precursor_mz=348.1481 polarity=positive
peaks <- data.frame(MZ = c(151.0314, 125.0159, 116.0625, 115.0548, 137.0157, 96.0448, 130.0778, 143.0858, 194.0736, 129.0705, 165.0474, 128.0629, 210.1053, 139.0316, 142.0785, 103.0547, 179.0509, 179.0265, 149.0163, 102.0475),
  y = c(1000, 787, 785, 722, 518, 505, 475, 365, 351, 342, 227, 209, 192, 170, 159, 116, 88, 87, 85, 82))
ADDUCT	[M+H]+
CANDIDATE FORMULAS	C13H19F2N5O4 (+0.9 ppm), C18H22ClN3O2 (+2.2 ppm), C10H27Cl2N7S (-5.0 ppm); 66 CHNOPSFCl formulas within 10 ppm
FORMULA	C18H22ClN3O2
PRECURSOR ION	C18H23ClN3O2+
FRAGMENTS	151.0314 C9H8Cl+, 125.0159 C7H6Cl+, 116.0625 C9H8+
DIAGNOSTIC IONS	125.0159 = chlorobenzyl
SMILES	Cc1ocnc1CNC(=O)N1CCC(C)(c2ccc(Cl)cc2)CC1
INSTRUMENT	Bruker timsTOF Pro 2
COLLISION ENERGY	60 eV
CCS	183.2
